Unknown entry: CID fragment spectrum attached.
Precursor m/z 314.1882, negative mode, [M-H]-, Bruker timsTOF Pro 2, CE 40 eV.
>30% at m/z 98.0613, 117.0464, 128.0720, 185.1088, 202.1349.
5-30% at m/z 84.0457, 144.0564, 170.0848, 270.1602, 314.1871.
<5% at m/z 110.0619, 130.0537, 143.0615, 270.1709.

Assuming [M-H]-, subtracting the adduct gives 314.1882 + 1.0073 = 315.1955 Da for the neutral.
18 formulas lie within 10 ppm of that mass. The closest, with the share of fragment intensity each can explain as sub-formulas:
C9H27FN7O2P +2.2 ppm, 94%
C18H25N3O2 +2.5 ppm, 99%
C8H26FN9OS -3.3 ppm, 47%
C8H23F2N9O2 +3.8 ppm, 94%
C11H22FN9O +7.4 ppm, 81%
C18H25N3O2 is favoured by the fragmentation data (+2.5 ppm; RDBE 8).
With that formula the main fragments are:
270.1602 C16H20N3O-, loss of C2H4O
202.1349 C12H16N3-, loss of C6H8O2
185.1088 C12H13N2-, loss of C6H11NO2
170.0848 C11H10N2-, loss of C7H14NO2
144.0564 C8H6N3-, loss of C10H18O2
128.0720 C6H10NO2-, loss of C12H14N2
117.0464 C7H5N2-, loss of C11H19NO2
98.0613 C5H8NO-, loss of C13H16N2O
84.0457 C4H6NO-, loss of C14H18N2O
Matched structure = N-[1-(1H-1,3-benzodiazol-2-yl)-3-methylbutyl]-5-methyloxolane-3-carboxamide, C18H25N3O2, CC(C)CC(NC(=O)C1COC(C)C1)c1nc2ccccc2[nH]1
